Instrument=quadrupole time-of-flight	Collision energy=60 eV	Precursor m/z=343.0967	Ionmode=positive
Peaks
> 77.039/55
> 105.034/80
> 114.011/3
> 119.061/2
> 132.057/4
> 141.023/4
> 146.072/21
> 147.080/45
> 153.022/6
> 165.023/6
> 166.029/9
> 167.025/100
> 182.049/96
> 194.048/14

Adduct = [M+H]+
Formula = C17H15ClN4O2
Groups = amide; benzene ring; imidazole; aryl chloride
Smiles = Cn1c(NC(=O)CNC(=O)c2ccccc2)nc2cc(Cl)ccc21
Name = N-(5-chloro-1-methyl-1H-1,3-benzodiazol-2-yl)-2-(phenylformamido)acetamide
